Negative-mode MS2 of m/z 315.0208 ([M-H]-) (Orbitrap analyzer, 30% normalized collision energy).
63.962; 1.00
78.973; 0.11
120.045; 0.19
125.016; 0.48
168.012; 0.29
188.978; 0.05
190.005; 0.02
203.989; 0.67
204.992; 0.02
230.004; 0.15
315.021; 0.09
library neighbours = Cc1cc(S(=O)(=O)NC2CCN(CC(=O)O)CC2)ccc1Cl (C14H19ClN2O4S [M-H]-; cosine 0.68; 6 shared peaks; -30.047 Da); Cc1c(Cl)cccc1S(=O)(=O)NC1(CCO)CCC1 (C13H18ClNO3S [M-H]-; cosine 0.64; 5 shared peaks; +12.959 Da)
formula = C12H13ClN2O4S
fragments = 230.004 C9H9ClNO2S-, 203.989 C7H7ClNO2S-, 188.978 C7H6ClO2S-, 168.012 C7H6NO2S-, 125.016 C7H6Cl-, 78.973 HNO2S-, 63.962 O2S-
smiles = C1(=O)CC(NS(=O)(=O)Cc2ccccc2Cl)C(=O)N1C
